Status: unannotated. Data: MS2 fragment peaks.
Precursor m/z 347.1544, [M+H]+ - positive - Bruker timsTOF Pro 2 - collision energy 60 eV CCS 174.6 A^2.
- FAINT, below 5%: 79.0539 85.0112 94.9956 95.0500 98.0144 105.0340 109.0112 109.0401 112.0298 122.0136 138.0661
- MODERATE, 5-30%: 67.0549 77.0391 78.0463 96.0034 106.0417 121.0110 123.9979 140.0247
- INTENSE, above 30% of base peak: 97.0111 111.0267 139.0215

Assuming [M+H]+, what neutral mass results? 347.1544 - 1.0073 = 346.1471 Da.
Mass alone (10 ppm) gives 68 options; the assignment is C17H22N4O2S, error +2.2 ppm, RDBE 9.
Assign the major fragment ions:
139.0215 C7H7OS+, loss of C10H16N4O
121.0110 C7H5S+, loss of C10H18N4O2
111.0267 C6H7S+, loss of C11H16N4O2
106.0417 C5H4N3+, loss of C12H19NO2S
97.0111 C5H5S+, loss of C12H18N4O2
96.0034 C5H4S+, loss of C12H19N4O2
85.0112 C4H5S+, loss of C13H18N4O2
67.0549 C5H7+, loss of C12H16N4O2S
Suggested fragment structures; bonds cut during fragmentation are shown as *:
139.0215 *C(=O)c1sccc1CC
111.0267 *c1sccc1CC
97.0111 *Cc1ccsc1*
96.0034 *Cc1ccsc1*
Identified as CCc1ccsc1C(=O)N1CCCN(c2nccc(OC)n2)CC1 (molecular formula C17H22N4O2S).
Isomers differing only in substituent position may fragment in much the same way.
